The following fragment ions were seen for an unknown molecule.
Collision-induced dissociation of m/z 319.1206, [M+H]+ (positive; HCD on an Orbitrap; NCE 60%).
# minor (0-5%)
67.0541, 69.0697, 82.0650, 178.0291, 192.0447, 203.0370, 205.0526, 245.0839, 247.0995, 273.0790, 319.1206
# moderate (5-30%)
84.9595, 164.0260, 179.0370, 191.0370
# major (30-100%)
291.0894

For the [M+H]+ case the neutral comes to 319.1206 - 1.0073 = 318.1133 Da.
Formula: C17H19ClN2O2, -0.6 ppm, RDBE 9 (one of 27 candidates at 5 ppm).
Fragment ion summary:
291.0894 C15H16ClN2O2+, loss of ethylene (C2H4)
245.0839 C14H14ClN2+, loss of C3H6O2 (methyl acetate or propionic acid)
205.0526 C11H10ClN2+, loss of C6H10O2
191.0370 C10H8ClN2+, loss of C7H12O2
179.0370 C9H8ClN2+, loss of C8H12O2
164.0260 C9H7ClN+, loss of C8H13NO2
Matched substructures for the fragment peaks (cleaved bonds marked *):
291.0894 *OC(=O)C1CCN(c2ccnc3cc(Cl)ccc23)CC1
245.0839 *C1CCN(c2ccnc3cc(Cl)ccc23)CC1
179.0370 *N(*)c1ccnc2cc(Cl)ccc12
164.0260 *c1ccnc2cc(Cl)ccc12
Assigned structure CCOC(=O)C1CCN(c2ccnc3cc(Cl)ccc23)CC1; molecular formula C17H19ClN2O2.
